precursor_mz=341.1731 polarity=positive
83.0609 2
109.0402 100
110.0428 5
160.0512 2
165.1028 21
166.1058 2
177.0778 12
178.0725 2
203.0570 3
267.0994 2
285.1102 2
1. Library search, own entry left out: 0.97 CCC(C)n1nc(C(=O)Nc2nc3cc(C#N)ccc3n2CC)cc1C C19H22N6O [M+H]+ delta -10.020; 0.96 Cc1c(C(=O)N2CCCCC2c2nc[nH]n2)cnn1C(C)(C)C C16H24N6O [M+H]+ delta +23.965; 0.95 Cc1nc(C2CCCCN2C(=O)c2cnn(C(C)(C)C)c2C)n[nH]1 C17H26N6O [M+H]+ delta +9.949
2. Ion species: [M+H]+
3. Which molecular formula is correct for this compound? C17H20N6O2
4. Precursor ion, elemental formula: C17H21N6O2+
5. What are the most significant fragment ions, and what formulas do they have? 177.0778 C8H9N4O+, 165.1028 C9H13N2O+, 109.0402 C5H5N2O+
6. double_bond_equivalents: 11
7. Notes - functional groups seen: amide; benzene ring; imidazole; pyrazole
8. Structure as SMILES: CCC(C)n1nc(C(=O)Nc2nc3cc(C(N)=O)ccc3[nH]2)cc1C
9. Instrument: Bruker timsTOF Pro 2
10. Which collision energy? 40 eV
11. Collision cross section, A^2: 193.0
